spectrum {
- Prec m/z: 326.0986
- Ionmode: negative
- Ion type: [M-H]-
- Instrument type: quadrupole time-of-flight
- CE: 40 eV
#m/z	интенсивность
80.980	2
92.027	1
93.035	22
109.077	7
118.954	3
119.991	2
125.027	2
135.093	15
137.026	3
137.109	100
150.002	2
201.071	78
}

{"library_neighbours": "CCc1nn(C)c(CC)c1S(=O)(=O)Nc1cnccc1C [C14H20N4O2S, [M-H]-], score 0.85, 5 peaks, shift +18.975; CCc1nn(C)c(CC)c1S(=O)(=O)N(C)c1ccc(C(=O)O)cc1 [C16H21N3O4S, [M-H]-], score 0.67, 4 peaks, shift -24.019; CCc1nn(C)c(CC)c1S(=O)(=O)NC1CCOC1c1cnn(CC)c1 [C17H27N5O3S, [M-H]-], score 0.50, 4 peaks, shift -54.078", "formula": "C14H18FN3O3S", "fragments": "201.071 C8H13N2O2S-; 137.109 C8H13N2-; 135.093 C8H11N2-; 109.077 C6H9N2-; 93.035 C6H5O-", "name": "3,5-diethyl-N-(5-fluoro-2-hydroxyphenyl)-1-methyl-1H-pyrazole-4-sulfonamide", "smiles": "CCc1nn(C)c(CC)c1S(=O)(=O)Nc1cc(F)ccc1O"}
